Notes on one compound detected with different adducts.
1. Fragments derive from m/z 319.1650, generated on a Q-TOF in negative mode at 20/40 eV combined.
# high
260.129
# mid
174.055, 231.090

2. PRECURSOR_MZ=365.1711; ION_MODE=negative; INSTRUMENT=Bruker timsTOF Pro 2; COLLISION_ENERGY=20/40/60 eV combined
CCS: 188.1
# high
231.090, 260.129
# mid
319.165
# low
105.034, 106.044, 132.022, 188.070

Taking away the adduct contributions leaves 320.1723 from 319.1650 as [M-H]-; 320.1729 from 365.1711 as [M+HCOO]-.
Formula	C17H24N2O4
Fragments	from the [M+HCOO]- precursor, 319.165 C17H23N2O4-, 260.129 C15H18NO3-
Smiles	CCOc1ccc(CC(=O)N2CCCC(O)(CC(N)=O)C2)cc1
